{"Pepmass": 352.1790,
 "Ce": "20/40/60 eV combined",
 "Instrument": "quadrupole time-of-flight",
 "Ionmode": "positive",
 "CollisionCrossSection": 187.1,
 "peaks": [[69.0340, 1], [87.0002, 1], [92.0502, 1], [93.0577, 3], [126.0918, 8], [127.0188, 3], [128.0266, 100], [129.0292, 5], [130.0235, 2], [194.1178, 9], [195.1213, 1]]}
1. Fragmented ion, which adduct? [M+H]+
2. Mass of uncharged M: 351.1714
3. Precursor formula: C18H27ClN3O2+
4. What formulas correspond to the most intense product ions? 194.1178 C11H16NO2+, 128.0266 C6H7ClN+, 126.0918 C7H12NO+, 93.0577 C6H7N+
5. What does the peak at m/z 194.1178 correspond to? C11H16NO2+
6. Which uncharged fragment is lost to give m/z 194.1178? C7H11ClN2
7. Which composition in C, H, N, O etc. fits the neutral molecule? C18H26ClN3O2
8. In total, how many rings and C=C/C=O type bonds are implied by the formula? 7
9. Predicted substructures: amide, aryl chloride
10. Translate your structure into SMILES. CN(Cc1cc(Cl)cn1C)C(=O)C1CCC(NC(=O)C2CC2)CC1
